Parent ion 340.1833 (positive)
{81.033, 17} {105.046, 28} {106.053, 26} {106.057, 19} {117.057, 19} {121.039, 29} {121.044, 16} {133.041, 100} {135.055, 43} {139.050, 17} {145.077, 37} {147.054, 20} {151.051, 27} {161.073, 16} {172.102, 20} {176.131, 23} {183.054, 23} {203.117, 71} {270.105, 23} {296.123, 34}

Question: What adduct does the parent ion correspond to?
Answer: [M+H]+
Question: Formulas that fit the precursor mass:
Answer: C17H23F2N3O2 (+0.6 ppm), C13H30N3O3PS (+4.3 ppm), C12H26FN5O3S (+5.9 ppm), C11H26ClN7O3 (-7.5 ppm), C13H19F2N9 (+8.5 ppm); 30 CHNOPSFCl formulas within 10 ppm
Question: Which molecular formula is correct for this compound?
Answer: C17H23F2N3O2
Question: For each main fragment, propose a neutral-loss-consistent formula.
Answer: 296.123 C14H16F2N3O2+; 145.077 C9H9N2+; 135.055 C7H7N2O+; 117.057 C8H7N+; 106.053 C6H6N2+
Question: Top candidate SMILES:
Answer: O=C(c1ccc(N2CCCCCC2)nc1)N1CC(F)(F)CC1CO
Question: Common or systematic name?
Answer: {1-[6-(azepan-1-yl)pyridine-3-carbonyl]-4,4-difluoropyrrolidin-2-yl}methanol
Question: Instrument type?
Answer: Bruker timsTOF Pro 2
Question: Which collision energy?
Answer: 60 eV
Question: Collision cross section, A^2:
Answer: 184.3
